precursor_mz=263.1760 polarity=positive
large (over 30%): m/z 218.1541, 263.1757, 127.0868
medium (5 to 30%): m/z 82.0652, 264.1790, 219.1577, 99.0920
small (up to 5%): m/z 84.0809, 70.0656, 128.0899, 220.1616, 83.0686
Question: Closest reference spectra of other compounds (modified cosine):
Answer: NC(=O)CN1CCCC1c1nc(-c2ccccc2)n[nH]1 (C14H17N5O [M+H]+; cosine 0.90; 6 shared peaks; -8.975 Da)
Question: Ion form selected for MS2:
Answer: [M+H]+
Question: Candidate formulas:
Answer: C8H22N8S (-0.3 ppm), C12H23FN2O3 (-2.1 ppm), C15H22N2O2 (+2.3 ppm), C13H27O3P (-4.0 ppm), C14H27ClO2 (-4.7 ppm); 7 CHNOPSFCl formulas within 10 ppm
Question: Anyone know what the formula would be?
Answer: C15H22N2O2
Question: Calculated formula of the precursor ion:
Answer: C15H23N2O2+
Question: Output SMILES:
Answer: NC(=O)CN1CCC(OCCCc2ccccc2)C1
Question: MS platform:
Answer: Bruker timsTOF Pro 2
Question: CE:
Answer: 20 eV
Question: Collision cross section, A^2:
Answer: 157.4
